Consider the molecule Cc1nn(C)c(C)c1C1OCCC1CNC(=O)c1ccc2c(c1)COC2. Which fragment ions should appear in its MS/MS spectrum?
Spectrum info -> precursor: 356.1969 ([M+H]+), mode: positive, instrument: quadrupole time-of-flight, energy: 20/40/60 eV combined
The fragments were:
83.0499 / 0.749 "C5H7O+"
91.0548 / 0.161 "C7H7+"
111.0925 / 0.180 "C6H11N2+"
119.0505 / 0.240 "C8H7O+"
123.0926 / 0.114 "C7H11N2+"
147.0450 / 0.510 "C9H7O2+"
151.1239 / 0.141 "C9H15N2+"
165.1397 / 0.167 "C10H17N2+"
181.1347 / 0.782 "C10H17N2O+"
193.1345 / 0.615 "C11H17N2O+"
246.1131 / 1.000 "C14H16NO3+"
356.1973 / 0.124 "C20H26N3O3+"
CCS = 186.8
